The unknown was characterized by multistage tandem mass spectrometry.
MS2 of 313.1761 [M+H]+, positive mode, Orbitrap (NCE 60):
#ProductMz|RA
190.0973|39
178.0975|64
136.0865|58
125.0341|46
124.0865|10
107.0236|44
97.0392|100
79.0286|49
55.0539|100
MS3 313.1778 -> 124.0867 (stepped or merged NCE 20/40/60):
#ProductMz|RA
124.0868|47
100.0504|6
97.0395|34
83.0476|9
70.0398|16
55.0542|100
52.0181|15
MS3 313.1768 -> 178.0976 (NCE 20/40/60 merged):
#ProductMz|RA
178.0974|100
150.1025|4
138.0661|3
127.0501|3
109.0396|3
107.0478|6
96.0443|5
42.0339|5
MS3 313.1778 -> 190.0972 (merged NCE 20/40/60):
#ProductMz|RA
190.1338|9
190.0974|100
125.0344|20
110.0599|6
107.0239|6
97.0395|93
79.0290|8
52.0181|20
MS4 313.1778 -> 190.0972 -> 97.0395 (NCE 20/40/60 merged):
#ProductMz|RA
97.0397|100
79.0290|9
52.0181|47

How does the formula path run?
C16H21N6O+ -(C10H11N3O)-> C6H10N3+
C16H21N6O+ -(C7H9N3)-> C9H12N3O+
C16H21N6O+ -(C6H9N3)-> C10H12N3O+
- Assigned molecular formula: C16H20N6O
- Annotation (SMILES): O=C(c1cnccn1)N1CCCCC1c1nncn1CC1CC1
- Name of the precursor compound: 2-{2-[4-(CYCLOPROPYLMETHYL)-4H-1,2,4-TRIAZOL-3-YL]PIPERIDINE-1-CARBONYL}PYRAZINE
